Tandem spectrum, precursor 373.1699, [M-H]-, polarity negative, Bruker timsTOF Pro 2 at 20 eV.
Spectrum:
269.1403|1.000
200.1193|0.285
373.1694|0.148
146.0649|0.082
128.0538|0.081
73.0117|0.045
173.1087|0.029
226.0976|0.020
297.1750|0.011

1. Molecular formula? C19H26N4O2S
2. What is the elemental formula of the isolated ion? C19H25N4O2S-
3. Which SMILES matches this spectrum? CC1CN(C(=O)Nc2cnn(-c3ccccc3)c2C(C)C)CCS(=O)C1
4. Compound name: 6-methyl-1-oxo-N-[1-phenyl-5-(propan-2-yl)-1H-pyrazol-4-yl]-1lambda4,4-thiazepane-4-carboxamide
